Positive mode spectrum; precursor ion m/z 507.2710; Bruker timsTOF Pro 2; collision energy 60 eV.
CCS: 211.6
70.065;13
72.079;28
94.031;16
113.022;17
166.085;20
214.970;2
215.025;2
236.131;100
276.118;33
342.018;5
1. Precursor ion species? [2M+H]+
2. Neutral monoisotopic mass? 253.1314
3. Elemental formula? C13H19NO4
4. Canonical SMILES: O=C(O)C1CC1C(=O)N(CC1CCOC1)C1CC1
